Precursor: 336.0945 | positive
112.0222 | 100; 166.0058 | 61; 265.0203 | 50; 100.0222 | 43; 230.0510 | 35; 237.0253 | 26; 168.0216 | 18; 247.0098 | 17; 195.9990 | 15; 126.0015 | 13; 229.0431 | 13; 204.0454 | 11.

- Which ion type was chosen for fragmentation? [M+H]+
- Exact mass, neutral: 335.0859
- Which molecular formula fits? C16H18ClN3OS
- What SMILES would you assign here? Cc1csc(CNc2ccc(Cl)cc2C(=O)N2CCCC2)n1
- Which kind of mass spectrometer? Bruker timsTOF Pro 2
- Energy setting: 40 eV
- Collision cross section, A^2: 177.2
